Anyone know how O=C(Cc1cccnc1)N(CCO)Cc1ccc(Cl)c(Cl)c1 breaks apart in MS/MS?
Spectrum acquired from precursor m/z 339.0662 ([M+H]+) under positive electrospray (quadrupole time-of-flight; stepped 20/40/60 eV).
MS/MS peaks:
Intermediate (5-30%): 92.0496 [C6H6N+] 149.0714 [C8H9N2O+]. Dominant (>30%): 93.0575 [C6H7N+] 120.0449 [C7H6NO+] 158.9769 [C7H5Cl2+] 339.0667 [C16H17Cl2N2O2+].
Collision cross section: 177.2
